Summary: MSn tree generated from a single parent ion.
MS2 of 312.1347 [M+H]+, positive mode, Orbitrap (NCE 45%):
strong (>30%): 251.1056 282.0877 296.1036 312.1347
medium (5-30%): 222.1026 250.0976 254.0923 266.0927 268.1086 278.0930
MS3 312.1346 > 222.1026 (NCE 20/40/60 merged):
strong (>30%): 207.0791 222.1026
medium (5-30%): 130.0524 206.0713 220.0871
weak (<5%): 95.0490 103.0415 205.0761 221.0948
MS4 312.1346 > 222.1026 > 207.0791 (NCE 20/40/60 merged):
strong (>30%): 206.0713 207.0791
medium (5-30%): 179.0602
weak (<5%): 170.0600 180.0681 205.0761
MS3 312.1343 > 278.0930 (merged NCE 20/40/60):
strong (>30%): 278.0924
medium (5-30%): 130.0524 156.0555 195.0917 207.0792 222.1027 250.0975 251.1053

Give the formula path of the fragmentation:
C17H18N3O3+ -(C3H6O3)-> C14H12N3+ -(CH3)-> C13H9N3+
C17H18N3O3+ -(CH6O)-> C16H12N3O2+
formula	C17H17N3O3
name	3,4,5-trimethoxy-N-[(4E)-quinazolin-4(1H)-ylidene]aniline
smiles	COc1cc(Nc2ncnc3ccccc23)cc(OC)c1OC
